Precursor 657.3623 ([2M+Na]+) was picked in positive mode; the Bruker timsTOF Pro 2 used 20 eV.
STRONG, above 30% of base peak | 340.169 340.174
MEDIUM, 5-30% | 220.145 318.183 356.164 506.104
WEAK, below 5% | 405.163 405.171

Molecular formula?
C16H23N5O2
Compound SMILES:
CCc1nc(CN2CCN(C(=O)c3ccc(C)n3C)CC2)no1
